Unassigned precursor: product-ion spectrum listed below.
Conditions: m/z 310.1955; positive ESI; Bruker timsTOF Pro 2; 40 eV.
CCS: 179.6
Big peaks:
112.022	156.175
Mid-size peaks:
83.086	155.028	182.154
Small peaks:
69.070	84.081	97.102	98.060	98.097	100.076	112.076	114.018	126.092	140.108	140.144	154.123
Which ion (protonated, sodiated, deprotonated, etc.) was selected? [M+H]+
Precursor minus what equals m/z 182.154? C5H8N2S
What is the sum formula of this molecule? C16H27N3OS
Predicted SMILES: CC(C)CC1(C)CCN(C(=O)NC(C)c2nccs2)CC1
